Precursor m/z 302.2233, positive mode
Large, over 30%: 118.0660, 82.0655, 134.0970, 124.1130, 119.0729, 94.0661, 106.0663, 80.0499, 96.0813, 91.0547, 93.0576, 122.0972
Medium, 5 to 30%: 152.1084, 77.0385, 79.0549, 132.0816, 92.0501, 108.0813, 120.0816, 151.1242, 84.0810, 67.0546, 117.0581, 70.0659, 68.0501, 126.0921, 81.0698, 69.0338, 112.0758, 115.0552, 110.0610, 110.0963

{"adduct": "[M+H]+", "candidate_formulas": "C18H27N3O (+2.0 ppm), C8H25F2N9O (+3.4 ppm), C16H32NO2P (-3.5 ppm), C17H32ClNO (-4.0 ppm), C15H31N3OS (-9.2 ppm); 8 CHNOPSFCl formulas within 10 ppm", "formula": "C18H27N3O", "name": "1-cyclopropyl-N-[1-(phenylamino)propan-2-yl]piperidine-4-carboxamide", "smiles": "CC(CNc1ccccc1)NC(=O)C1CCN(C2CC2)CC1", "instrument": "Bruker timsTOF Pro 2", "collision_energy": "60 eV", "ccs": "171.3"}
